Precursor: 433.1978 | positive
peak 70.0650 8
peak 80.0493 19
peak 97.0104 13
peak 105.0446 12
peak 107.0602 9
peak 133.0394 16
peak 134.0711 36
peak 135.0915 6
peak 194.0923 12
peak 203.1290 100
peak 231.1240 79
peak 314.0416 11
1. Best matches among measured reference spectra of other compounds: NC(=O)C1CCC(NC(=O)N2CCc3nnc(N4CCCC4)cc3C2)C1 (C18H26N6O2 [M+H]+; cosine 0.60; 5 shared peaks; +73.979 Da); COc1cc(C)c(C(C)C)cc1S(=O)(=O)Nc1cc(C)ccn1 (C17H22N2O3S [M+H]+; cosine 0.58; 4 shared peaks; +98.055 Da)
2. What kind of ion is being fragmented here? [M+H]+
3. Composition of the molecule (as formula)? C23H24N6O3
4. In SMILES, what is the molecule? COc1ccccc1-c1ccc(=O)n(C2CN(C(=O)c3ccc(N4CCCC4)nn3)C2)n1
5. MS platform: Orbitrap ID-X, MSn scans merged into one pseudo-MS2
6. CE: NCE 20/30/40/60 merged
